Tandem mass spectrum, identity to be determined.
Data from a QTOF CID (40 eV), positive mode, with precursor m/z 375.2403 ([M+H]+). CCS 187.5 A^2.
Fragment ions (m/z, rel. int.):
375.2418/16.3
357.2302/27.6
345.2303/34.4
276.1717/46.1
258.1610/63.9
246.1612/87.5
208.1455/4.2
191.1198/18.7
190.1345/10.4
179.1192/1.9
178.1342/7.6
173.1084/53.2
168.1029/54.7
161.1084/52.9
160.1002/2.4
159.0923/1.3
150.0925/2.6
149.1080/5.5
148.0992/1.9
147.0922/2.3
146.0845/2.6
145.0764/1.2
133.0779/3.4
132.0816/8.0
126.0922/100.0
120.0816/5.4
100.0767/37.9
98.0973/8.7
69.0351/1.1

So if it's [M+H]+, the molecule itself is 375.2403 - 1.0073 = 374.2330 Da.
Note: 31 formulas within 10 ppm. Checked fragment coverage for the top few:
C20H30N4O3 +3.3 ppm, 99%
C14H31N8O2P +6.1 ppm, 77%
C13H27FN10O2 +7.4 ppm, 91%
The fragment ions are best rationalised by C20H30N4O3 (delta +3.3 ppm, RDBE 8).
Identify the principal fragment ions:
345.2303 C19H29N4O2+, loss of formaldehyde (CH2O)
276.1717 C15H22N3O2+, loss of C5H9NO
258.1610 C15H20N3O+, loss of C5H11NO2
246.1612 C14H20N3O+, loss of C6H11NO2
173.1084 C11H13N2+, loss of C9H18N2O3
168.1029 C9H14NO2+, loss of C11H17N3O
161.1084 C10H13N2+, loss of C10H18N2O3
126.0922 C7H12NO+, loss of C13H19N3O2
100.0767 C5H10NO+, loss of C15H21N3O2
These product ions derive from CC(CC(=O)N1CCc2c(ncn2C)C12CCOCC2)N1CCCCC1=O, molecular formula C20H30N4O3.
